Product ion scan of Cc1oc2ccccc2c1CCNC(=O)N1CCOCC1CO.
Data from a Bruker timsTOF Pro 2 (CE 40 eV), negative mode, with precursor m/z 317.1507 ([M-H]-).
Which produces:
  68.0510 98 C4H6N-
  84.0430 32
  86.0614 44 C4H8NO-
  96.0456 324 C5H6NO-
  98.0614 999 C5H8NO-
  116.0687 28
  141.0678 43 C6H9N2O2-
  148.0402 50
  177.0576 34
